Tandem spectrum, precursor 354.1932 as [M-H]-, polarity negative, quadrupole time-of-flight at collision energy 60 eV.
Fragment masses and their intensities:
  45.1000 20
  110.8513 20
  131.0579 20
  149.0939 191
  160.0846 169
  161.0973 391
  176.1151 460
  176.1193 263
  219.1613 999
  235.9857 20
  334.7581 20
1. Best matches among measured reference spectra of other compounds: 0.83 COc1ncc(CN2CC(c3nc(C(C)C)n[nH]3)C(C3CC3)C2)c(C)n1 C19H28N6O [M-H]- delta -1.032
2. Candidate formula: C19H25N5O2
3. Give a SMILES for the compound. CC(C)c1n[nH]c(C2CN(C(=O)Cc3ccc(=O)[nH]c3)CC2C2CC2)n1
